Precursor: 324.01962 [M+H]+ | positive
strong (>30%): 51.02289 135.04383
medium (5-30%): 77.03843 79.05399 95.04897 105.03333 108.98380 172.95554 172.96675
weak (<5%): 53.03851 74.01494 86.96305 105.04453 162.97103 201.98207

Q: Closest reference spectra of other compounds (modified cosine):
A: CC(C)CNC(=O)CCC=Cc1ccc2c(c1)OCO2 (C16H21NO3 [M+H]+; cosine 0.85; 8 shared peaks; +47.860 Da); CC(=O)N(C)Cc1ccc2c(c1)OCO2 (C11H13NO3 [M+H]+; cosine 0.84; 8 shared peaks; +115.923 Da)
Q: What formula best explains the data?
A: C15H11Cl2NO3
Q: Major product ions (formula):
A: 172.95554 C7H3Cl2O+, 135.04383 C8H7O2+, 105.03333 C7H5O+, 95.04897 C6H7O+, 77.03843 C6H5+
Q: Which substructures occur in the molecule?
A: amide, benzene ring, aryl chloride
Q: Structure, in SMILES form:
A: O=C(NCc1ccc2c(c1)OCO2)c1c(Cl)cccc1Cl
Q: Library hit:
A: Alda-1
Q: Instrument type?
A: Orbitrap ID-X, MSn scans merged into one pseudo-MS2
Q: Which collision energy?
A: stepped or merged NCE 15/20/40/60
